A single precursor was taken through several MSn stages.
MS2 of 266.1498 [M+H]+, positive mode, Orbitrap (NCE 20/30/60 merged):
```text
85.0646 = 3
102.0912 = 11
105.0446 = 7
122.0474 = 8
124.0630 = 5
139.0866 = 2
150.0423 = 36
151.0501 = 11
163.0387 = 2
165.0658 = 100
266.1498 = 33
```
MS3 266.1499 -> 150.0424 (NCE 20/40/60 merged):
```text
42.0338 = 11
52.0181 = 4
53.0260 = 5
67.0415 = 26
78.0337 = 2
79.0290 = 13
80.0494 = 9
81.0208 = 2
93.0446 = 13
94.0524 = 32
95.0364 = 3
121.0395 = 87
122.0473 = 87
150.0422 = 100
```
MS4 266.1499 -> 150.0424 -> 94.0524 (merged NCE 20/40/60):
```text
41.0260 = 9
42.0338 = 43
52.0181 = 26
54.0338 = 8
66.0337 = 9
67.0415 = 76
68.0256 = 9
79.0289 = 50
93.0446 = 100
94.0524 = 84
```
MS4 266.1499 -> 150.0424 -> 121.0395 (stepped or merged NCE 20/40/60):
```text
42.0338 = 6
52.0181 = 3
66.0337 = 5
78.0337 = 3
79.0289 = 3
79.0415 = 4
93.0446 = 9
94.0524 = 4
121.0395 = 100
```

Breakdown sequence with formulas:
C13H20N3O3+ -(C6H14NO)-> C7H6N2O2+ -(C2O2)-> C5H6N2+
C13H20N3O3+ -(C6H14NO)-> C7H6N2O2+ -(CHO)-> C6H5N2O+
1. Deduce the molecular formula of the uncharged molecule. C13H19N3O3
2. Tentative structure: COc1ccc(NC(=O)NCC2CCCO2)c(C)n1
